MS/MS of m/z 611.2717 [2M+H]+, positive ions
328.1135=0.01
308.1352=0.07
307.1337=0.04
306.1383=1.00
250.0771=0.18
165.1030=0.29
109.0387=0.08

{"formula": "C14H19N5OS", "fragments": "306.1383 C14H20N5OS+; 250.0771 C10H12N5OS+; 165.1030 C9H13N2O+; 109.0387 C5H5N2O+", "smiles": "Cc1c(C(=O)Nc2nnc(C3CC3)s2)cnn1C(C)(C)C", "name": "1-tert-butyl-N-(5-cyclopropyl-1,3,4-thiadiazol-2-yl)-5-methyl-1H-pyrazole-4-carboxamide", "instrument": "Bruker timsTOF Pro 2", "collision_energy": "40 eV", "ccs": "255.1"}
